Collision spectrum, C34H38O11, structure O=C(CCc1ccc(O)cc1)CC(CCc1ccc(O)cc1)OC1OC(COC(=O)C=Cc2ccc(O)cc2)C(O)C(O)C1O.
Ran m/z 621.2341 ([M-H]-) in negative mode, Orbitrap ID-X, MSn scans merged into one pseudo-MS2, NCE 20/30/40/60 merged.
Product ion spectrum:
strong (>30%): 83.0501 117.0346 119.0502 145.0295 161.0607 163.0400
medium (5-30%): 41.0031 59.0137 89.0396 93.0345 118.0425 132.0581 133.0659 177.0555 205.0500 235.0602 265.0704
weak (<5%): 162.0322 189.0918 325.0906
